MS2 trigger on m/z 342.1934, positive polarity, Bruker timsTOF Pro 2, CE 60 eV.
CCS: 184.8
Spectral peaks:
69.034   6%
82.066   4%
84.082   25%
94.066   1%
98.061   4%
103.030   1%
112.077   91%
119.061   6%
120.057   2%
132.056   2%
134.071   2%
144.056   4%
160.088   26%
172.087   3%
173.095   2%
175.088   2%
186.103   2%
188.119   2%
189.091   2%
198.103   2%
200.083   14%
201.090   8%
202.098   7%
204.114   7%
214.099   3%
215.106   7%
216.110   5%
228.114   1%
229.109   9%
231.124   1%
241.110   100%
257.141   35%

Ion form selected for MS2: [M+H]+
Which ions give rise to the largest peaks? 257.141 C14H17N4O+; 241.110 C13H13N4O+; 112.077 C6H10NO+
What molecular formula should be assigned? C18H23N5O2
Note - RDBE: 10
Proposed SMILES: Cc1nc(-c2ccc(N(C)CCN3CCCC3=O)nc2)[nH]c(=O)c1C
